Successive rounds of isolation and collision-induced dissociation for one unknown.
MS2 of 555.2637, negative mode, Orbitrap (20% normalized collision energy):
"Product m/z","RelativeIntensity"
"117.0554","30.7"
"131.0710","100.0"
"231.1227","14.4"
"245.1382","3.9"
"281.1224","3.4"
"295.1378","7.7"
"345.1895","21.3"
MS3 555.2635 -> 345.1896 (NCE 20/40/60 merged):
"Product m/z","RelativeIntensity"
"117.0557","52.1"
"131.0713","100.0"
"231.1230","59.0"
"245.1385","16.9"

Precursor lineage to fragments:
C24H43O14- -(C7H14O7)-> C17H29O7-
{"adduct": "[M+HCOO]-", "formula": "C23H42O12", "smiles": "CCC(C)C(O)C(=O)OC(C(=O)OC(C(=O)OCC(O)C(O)C(O)C(O)CO)C(C)CC)C(C)C"}
